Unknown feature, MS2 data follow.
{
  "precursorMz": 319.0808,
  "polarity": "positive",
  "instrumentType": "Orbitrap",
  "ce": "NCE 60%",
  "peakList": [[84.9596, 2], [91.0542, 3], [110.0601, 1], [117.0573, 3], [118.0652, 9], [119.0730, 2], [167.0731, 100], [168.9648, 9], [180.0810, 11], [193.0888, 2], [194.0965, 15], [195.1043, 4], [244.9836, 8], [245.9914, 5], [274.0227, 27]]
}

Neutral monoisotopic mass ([M+H]+): 319.0808 - 1.0073 = 318.0735 Da
Elemental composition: C16H19BrN2, +1.1 ppm, RDBE 8.
Sub-formulas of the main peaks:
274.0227 C14H13BrN+, loss of dimethylamine or ethylamine (C2H7N)
194.0965 C14H12N+, loss of C2H8BrN
180.0810 C13H10N+, loss of C3H10BrN
167.0731 C12H9N+, loss of C4H11BrN
118.0652 C8H8N+, loss of C8H12BrN
Name: Brompheniramine; Formula: C16H19BrN2; SMILES: CN(C)CCC(c1ccc(Br)cc1)c1ccccn1
Compound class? Pheniramines
